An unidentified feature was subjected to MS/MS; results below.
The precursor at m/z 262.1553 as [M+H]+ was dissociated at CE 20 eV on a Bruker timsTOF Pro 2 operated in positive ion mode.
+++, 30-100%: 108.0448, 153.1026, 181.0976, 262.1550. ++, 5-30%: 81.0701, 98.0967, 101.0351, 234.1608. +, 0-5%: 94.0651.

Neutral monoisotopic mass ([M+H]+): 262.1553 - 1.0073 = 261.1480 Da
10 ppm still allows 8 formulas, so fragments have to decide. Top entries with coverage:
C14H19N3O2 +1.1 ppm, 100%
C7H19N9S -1.5 ppm, 11%
C11H20FN3O3 -3.2 ppm, 32%
C9H20ClN7 +4.4 ppm, 75%
C7H16FN9O +7.0 ppm, 53%
Since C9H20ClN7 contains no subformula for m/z 101.0351, and C14H19N3O2 yields C3H5N2O2+, the latter is preferred.
Highest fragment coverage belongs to C14H19N3O2, which deviates by +1.1 ppm and has RDBE 7.
Product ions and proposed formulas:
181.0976 C9H13N2O2+, loss of C5H7N
153.1026 C8H13N2O+, loss of C6H7NO
108.0448 C6H6NO+, loss of C8H14N2O
101.0351 C3H5N2O2+, loss of C11H15N
81.0701 C6H9+, loss of C8H11N3O2
Substructures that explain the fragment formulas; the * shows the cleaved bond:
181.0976 *C(=O)N1CC(=O)NC2CCCCC21
153.1026 *N1CC(=O)NC2CCCCC21
108.0448 *C(=O)c1cccn1C
81.0701 *C1CCCCC1*
In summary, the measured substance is Cn1cccc1C(=O)N1CC(=O)NC2CCCCC21, of composition C14H19N3O2.
